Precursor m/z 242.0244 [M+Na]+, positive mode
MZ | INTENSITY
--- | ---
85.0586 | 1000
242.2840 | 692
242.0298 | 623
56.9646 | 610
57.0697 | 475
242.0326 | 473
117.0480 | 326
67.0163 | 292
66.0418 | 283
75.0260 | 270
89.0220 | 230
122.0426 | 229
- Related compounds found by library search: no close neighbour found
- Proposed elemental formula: C11H9NO2S
- Assigned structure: Cc1ccc(-c2nc(C(=O)O)cs2)cc1
- MS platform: Orbitrap ID-X
- CE: merged NCE 20/30/60
